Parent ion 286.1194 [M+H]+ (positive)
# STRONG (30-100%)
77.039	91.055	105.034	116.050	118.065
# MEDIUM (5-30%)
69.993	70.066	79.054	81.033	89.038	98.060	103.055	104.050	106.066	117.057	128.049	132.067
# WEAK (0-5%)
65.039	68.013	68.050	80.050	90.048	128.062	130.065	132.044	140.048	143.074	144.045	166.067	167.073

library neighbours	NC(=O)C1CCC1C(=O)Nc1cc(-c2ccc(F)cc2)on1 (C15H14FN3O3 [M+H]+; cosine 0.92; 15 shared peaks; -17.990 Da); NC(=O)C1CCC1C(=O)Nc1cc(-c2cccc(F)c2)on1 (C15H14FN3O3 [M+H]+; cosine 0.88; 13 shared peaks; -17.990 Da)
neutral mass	285.1113
candidate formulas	C10H18F3N3OS (-0.5 ppm), C15H15N3O3 (+2.7 ppm), C8H20FN5OS2 (+9.8 ppm); 29 CHNOPSFCl formulas within 10 ppm
formula	C15H15N3O3
precursor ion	C15H16N3O3+
fragments	128.049 C9H6N+, 118.065 C8H8N+, 116.050 C8H6N+, 98.060 C5H8NO+, 81.033 C5H5O+, 79.054 C6H7+, 77.039 C6H5+, 70.066 C4H8N+
groups	amide; benzene ring
smiles	NC(=O)C1CCC1C(=O)Nc1cc(-c2ccccc2)on1
name	N1-(5-phenyl-1,2-oxazol-3-yl)cyclobutane-1,2-dicarboxamide
instrument	Bruker timsTOF Pro 2
collision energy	60 eV
ccs	165.3
